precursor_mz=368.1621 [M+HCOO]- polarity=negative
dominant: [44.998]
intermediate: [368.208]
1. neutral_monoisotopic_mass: 323.1634
2. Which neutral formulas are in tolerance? C13H27Cl2N5 (-1.4 ppm), C19H21N3O2 (+1.6 ppm), C11H25N5O4S (+3.6 ppm); 15 CHNOPSFCl formulas within 5 ppm
3. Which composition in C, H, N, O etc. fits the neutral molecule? C19H21N3O2
4. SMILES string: Cc1ccc(NC2CCCN(c3ccccc3)C2=O)cc1C(N)=O
5. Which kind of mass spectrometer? Orbitrap ID-X
6. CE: NCE 20
